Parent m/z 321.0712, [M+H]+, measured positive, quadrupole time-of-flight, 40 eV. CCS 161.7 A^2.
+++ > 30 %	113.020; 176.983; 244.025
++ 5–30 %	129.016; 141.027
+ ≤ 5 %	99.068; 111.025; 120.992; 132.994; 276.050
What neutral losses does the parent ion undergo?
CH3NO (formamide (or NH3 + CO)) to 276.050
Identify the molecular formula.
C12H14F2N2O4S
Structural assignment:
c1ccc(S(=O)(=O)N2CC(OC)CC2C(N)=O)c(F)c1F
